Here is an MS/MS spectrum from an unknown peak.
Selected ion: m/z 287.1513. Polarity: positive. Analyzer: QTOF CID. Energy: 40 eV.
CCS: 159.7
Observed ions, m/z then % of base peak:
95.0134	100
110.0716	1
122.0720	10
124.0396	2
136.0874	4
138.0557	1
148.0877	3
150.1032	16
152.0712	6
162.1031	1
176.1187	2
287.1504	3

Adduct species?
[M+H]+
Dominant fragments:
150.1032 C8H12N3+, 122.0720 C6H8N3+, 95.0134 C5H3O2+
Fragment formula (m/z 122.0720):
C6H8N3+
What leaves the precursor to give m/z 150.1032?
C7H7NO2
What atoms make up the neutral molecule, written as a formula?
C15H18N4O2
Structure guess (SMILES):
Cc1ccc(N2CCCN(C(=O)c3ccoc3)CC2)nn1
